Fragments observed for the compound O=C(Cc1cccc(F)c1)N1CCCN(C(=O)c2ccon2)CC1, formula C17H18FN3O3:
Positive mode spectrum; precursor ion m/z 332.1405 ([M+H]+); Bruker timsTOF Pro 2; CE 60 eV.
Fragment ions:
**Dominant [above 30% of base peak]** 96.008 109.045
**Intermediate [5-30%]** 82.029 83.029 125.035 139.050 153.066
**Minor [below 5%]** 95.024
Collision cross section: 169.2
